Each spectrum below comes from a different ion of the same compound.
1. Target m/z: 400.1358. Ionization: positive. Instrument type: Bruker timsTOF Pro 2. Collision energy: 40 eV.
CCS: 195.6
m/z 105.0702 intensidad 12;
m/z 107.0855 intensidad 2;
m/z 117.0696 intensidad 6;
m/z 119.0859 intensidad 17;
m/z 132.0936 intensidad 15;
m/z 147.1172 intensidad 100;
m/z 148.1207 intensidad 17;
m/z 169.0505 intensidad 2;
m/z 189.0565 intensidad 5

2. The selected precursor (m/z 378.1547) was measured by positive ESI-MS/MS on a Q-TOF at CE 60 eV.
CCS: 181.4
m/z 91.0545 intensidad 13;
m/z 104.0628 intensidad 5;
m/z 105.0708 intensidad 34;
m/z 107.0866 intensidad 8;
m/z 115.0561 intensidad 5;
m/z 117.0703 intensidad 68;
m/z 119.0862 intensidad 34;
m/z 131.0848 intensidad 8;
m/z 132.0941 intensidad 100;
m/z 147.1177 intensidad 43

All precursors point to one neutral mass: 377.1466 from 400.1358 as [M+Na]+; 377.1474 from 378.1547 as [M+H]+.
Formula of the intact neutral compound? C20H24FNO3S. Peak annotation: from the [M+Na]+ precursor, 147.1172 C11H15+, 132.0936 C10H12+, 119.0859 C9H11+, 117.0696 C9H9+. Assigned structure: CC(C(=O)Nc1ccccc1F)S(=O)(=O)Cc1ccc(C(C)(C)C)cc1. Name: 2-[(4-tert-butylphenyl)methanesulfonyl]-N-(2-fluorophenyl)propanamide.
